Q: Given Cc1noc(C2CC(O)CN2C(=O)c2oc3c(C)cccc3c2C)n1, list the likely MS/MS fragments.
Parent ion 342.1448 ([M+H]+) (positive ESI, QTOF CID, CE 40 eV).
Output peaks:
# intense, > 30 %
173.0606 [C11H9O2+]
# moderate, 5–30 %
115.0551 [C9H7+], 117.0706 [C9H9+]
Collision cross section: 180.4
